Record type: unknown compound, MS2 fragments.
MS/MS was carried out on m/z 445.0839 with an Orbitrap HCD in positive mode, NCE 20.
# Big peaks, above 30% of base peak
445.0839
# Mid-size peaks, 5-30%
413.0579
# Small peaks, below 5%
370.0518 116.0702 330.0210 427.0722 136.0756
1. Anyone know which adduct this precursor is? [M+H]+
2. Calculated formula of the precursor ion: C15H22IN6O2+
3. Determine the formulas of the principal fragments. 413.0579 C14H18IN6O+, 370.0518 C13H17IN5+, 116.0702 C5H10NO2+
4. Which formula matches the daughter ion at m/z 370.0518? C13H17IN5+
5. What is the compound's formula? C15H21IN6O2
6. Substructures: methoxy; carbamate; pyrazole; pyrimidine
7. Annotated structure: O(C)C(=O)NC(C)CNc1nccc(-c2cn(C(C)C)nc2I)n1
